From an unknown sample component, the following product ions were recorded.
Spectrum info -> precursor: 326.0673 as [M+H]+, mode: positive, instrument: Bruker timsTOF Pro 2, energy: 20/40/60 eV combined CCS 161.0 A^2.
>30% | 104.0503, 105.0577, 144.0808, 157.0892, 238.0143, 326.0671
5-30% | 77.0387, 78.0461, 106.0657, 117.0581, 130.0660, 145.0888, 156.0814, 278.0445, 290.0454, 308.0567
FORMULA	C12H14F3NO4S
SMILES	O=S(=O)(c1ccccc1NCC1(CO)COC1)C(F)(F)F
